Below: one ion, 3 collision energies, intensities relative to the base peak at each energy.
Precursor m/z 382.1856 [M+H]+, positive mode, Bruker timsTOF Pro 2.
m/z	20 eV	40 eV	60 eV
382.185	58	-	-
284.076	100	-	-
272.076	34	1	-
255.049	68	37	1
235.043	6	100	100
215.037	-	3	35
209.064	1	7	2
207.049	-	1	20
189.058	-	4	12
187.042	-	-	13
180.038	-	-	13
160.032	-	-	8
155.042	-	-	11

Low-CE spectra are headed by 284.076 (C11H9F3N5O+); high-CE spectra are headed by 235.043 (C10H5F2N4O+).
Chemical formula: C18H22F3N5O
Any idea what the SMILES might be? CC(C)C1N(C(=O)Nc2ccn(-c3ncccc3C(F)(F)F)n2)CC1(C)C
Which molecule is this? 3,3-dimethyl-2-(propan-2-yl)-N-{1-[3-(trifluoromethyl)pyridin-2-yl]-1H-pyrazol-3-yl}azetidine-1-carboxamide
